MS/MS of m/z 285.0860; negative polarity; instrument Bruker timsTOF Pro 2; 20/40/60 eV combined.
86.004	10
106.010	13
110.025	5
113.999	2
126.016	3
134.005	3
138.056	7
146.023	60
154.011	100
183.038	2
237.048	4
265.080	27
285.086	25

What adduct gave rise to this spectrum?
[M-H]-
So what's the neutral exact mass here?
286.0929
Which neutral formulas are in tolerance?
C13H13F3N2O2 (+1.3 ppm), C11H10N8O2 (+2.1 ppm), C8H16F2N4O3S (+7.5 ppm), C19H11FN2 (+9.3 ppm); 38 CHNOPSFCl formulas within 10 ppm
Molecular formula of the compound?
C13H13F3N2O2
Report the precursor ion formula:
C13H12F3N2O2-
Main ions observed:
265.080 C13H11F2N2O2-; 237.048 C11H7F2N2O2-; 154.011 C7H2F2NO-; 146.023 C6H3F3N-; 138.056 C7H8NO2-; 134.005 C7HFNO-; 110.025 C5H4NO2-; 106.010 C6HFN-
Which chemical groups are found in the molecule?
amide; benzene ring; aryl fluoride
Structure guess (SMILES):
O=C(CNC(=O)C1CCC1)Nc1ccc(F)c(F)c1F
